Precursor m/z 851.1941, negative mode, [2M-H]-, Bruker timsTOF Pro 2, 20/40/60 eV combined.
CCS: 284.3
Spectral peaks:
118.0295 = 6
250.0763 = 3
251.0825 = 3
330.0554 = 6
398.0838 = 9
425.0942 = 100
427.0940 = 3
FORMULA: C20H18N4O5S
PRECURSOR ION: C40H35N8O10S2-
FRAGMENTS: 330.0554 C15H12N3O4S-, 251.0825 C15H11N2O2-, 118.0295 C7H4NO-
RDBE: 14
SMILES: Cc1noc(NS(=O)(=O)c2ccc(NC(=O)COc3ccc(C#N)cc3)cc2)c1C
